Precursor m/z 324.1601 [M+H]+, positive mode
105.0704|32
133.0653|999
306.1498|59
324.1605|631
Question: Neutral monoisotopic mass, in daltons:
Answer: 323.1521
Question: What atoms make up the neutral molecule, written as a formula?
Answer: C20H21NO3
Question: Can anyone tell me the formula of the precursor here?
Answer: C20H22NO3+
Question: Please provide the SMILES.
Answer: c1cccc(C2CN(C(=O)c3cccc(C)c3C)CC2C(=O)O)c1
Question: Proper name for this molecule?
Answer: rac-(3R,4R)-1-(2,3-dimethylbenzoyl)-4-phenylpyrrolidine-3-carboxylic acid
Question: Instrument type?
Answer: Bruker timsTOF Pro 2
Question: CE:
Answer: 20 eV
Question: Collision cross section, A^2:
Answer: 175.6
